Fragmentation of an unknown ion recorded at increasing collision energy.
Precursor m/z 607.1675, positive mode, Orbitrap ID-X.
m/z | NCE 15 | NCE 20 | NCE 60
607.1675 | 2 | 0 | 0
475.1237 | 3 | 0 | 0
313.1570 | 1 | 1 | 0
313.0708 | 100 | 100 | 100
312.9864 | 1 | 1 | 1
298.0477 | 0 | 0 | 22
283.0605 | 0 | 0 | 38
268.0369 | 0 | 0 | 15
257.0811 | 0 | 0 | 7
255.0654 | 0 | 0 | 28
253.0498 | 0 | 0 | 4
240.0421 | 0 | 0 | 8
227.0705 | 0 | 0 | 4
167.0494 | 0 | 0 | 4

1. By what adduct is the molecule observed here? [M+H]+
2. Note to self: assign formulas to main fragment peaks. 313.0708 C17H13O6+, 298.0477 C16H10O6+, 283.0605 C16H11O5+, 268.0369 C15H8O5+, 255.0654 C15H11O4+
3. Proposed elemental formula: C28H30O15
4. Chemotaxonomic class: Phenylpropanoids and polyketides > Isoflavonoids > Isoflavonoid O-glycosides
5. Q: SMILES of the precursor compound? COc1cc2c(=O)c(-c3ccc4c(c3)OCO4)coc2cc1OC1OC(COC2OCC(O)(CO)C2O)C(O)C(O)C1O
